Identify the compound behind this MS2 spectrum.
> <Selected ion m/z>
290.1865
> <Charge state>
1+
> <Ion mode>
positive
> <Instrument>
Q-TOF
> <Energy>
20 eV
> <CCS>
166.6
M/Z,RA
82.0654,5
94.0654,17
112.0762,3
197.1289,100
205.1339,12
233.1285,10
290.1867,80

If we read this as [M+H]+, the neutral should be 290.1865 - 1.0073 = 289.1792 Da.
Accurate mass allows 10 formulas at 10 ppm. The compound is C16H23N3O2 (+0.7 ppm, 7 rings plus double bonds).
Product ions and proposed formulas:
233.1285 C13H17N2O2+, loss of C3H7N
205.1339 C12H17N2O+, loss of C4H7NO
197.1289 C10H17N2O2+, loss of C6H7N
94.0654 C6H8N+, loss of C10H16N2O2
82.0654 C5H8N+, loss of C11H16N2O2
These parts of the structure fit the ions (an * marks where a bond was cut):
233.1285 *C(=O)C(O)C1CCN(Cc2cccnc2)CC1
205.1339 *C(O)C1CCN(Cc2cccnc2)CC1
197.1289 *N1CCC(C(O)C(=O)NC2CC2)CC1
94.0654 *Cc1cccnc1
The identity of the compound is O=C(NC1CC1)C(O)C1CCN(Cc2cccnc2)CC1, formula C16H23N3O2.
Chiral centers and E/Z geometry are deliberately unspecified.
